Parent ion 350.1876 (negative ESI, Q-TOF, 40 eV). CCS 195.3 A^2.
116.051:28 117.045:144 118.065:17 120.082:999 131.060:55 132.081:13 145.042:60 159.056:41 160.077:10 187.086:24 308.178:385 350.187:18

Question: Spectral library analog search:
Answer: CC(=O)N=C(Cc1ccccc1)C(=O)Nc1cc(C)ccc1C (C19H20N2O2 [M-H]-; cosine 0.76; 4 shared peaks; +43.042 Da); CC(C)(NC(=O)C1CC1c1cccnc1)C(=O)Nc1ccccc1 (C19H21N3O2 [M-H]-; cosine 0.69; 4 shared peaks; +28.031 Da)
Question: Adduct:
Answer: [M-H]-
Question: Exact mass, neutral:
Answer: 351.1947
Question: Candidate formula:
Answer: C21H25N3O2
Question: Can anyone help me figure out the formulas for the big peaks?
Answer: 308.178 C19H22N3O-; 159.056 C9H7N2O-; 145.042 C8H5N2O-; 131.060 C8H7N2-; 120.082 C8H10N-; 117.045 C7H5N2-
Question: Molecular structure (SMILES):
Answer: CC(=O)N1CCCN(CC(=O)Nc2ccc(C)c(C)c2)c2ccccc21
